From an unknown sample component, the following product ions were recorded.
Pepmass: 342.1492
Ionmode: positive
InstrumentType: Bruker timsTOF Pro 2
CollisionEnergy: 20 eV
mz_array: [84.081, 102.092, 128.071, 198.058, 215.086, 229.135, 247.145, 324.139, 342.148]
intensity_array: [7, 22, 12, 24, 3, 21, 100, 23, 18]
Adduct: [M+H]+
Neutral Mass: 341.1409
Precursor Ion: C15H24N3O4S+
Fragments: 324.139 C15H22N3O3S+, 247.145 C14H19N2O2+, 198.058 C9H12NO2S+, 128.071 C6H10NO2+, 102.092 C5H12NO+
Neutral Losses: H2O (water) to 324.139
Diagnostic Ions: 84.081 = tetrahydropyridinium (piperidine type)
Formula: C15H23N3O4S
Rdbe: 6
Groups: alcohol; sulfonamide; urea; benzene ring; piperidine
Smiles: CNS(=O)(=O)Cc1ccc(CNC(=O)N2CCC(O)CC2)cc1
